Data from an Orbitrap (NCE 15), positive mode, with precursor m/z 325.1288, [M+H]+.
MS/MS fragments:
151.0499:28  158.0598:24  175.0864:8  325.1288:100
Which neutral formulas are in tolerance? C17H16N4O3 (-2.2 ppm), C16H24Cl2F2 (-2.4 ppm), C14H22F2O4S (+2.6 ppm), C17H19ClF2N2 (+3.2 ppm), C10H22ClN6O2P (-4.7 ppm); 26 CHNOPSFCl formulas within 5 ppm
Molecular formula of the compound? C17H16N4O3
Which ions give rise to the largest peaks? 175.0864 C10H11N2O+; 158.0598 C10H8NO+; 151.0499 C7H7N2O2+
For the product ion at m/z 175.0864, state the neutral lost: C7H6N2O2
Anyone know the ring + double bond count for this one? 12
Q: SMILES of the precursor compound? Cc1cc(=O)n(CC(=O)NCc2ccc(-c3ccoc3)nc2)cn1
